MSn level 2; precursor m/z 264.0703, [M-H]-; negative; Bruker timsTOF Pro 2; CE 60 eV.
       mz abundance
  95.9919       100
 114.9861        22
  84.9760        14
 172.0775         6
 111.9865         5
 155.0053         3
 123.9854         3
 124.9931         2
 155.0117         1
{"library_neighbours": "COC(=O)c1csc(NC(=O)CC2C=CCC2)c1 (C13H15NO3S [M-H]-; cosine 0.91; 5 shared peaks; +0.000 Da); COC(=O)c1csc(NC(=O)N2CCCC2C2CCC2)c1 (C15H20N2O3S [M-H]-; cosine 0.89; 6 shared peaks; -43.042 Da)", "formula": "C13H15NO3S", "fragments": "155.0053 C6H5NO2S-, 123.9854 C5H2NOS-, 111.9865 C4H2NOS-, 95.9919 C4H2NS-", "groups": "ester; amide; methoxy; thiophene", "smiles": "COC(=O)c1csc(NC(=O)C2C3CCCC32)c1"}
